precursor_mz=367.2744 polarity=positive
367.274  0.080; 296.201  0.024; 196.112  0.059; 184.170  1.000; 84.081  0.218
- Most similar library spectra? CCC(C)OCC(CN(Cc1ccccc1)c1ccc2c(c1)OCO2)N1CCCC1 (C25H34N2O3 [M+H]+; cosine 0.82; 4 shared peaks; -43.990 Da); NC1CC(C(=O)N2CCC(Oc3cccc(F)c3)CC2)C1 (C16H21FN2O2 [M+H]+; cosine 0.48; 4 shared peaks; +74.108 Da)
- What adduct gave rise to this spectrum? [M+H]+
- Exact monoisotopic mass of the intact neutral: 366.2671
- Give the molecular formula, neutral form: C24H34N2O
- Interpreted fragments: 196.112 C14H14N+, 184.170 C11H22NO+, 84.081 C5H10N+
- Compound: bepridil
- Proposed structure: CC(C)COCC(CN(Cc1ccccc1)c1ccccc1)N1CCCC1
- Which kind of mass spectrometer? Orbitrap ID-X
- Energy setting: 20% (normalized)
